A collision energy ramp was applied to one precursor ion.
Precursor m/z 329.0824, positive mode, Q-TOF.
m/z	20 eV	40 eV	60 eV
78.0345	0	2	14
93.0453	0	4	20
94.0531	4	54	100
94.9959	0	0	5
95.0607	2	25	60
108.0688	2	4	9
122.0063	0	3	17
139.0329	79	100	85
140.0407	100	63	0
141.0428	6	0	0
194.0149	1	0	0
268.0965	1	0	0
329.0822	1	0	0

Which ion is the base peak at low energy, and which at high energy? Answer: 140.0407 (C6H8N2S+) and 94.0531 (C5H6N2+), respectively.
Question: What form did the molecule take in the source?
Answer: [M+H]+
Question: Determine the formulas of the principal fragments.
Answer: 140.0407 C6H8N2S+; 139.0329 C6H7N2S+; 122.0063 C6H4NS+; 95.0607 C5H7N2+; 94.0531 C5H6N2+; 93.0453 C5H5N2+; 78.0345 C5H4N+
Question: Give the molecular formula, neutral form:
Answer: C14H12N6O2S
Question: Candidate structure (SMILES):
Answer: c1cc(CSc2nnnn2-c2ccc3c(c2)OCO3)cc(N)n1
